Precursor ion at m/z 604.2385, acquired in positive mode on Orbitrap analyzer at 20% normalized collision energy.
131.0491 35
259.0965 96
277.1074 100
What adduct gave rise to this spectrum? [M+NH4]+
Formula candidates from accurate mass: C18H41Cl2N6O9P (-0.5 ppm), C30H34O12 (-0.6 ppm), C26H34Cl2F2N6O3 (+1.6 ppm), C31H29F2N6O2P (-1.9 ppm), C24H27F5N8O4 (-4.9 ppm); 354 CHNOPSFCl formulas within 5 ppm
Which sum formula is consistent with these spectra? C30H34O12
Main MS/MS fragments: 277.1074 C15H17O5+, 259.0965 C15H15O4+, 131.0491 C9H7O+
What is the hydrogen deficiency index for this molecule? 14
Name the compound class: Phenylpropanoids and polyketides > Cinnamic acids and derivatives > Cinnamic acid esters
Write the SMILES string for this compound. CC1OC(OCC2OC(OC(=O)C=Cc3ccccc3)C(O)C(O)C2O)C(OC(=O)C=Cc2ccccc2)C(O)C1O
